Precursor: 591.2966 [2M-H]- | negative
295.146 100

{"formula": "C18H20N2O2", "fragments": "295.146 C18H19N2O2-", "instrument": "Bruker timsTOF Pro 2", "collision_energy": "40 eV", "ccs": "243.0"}
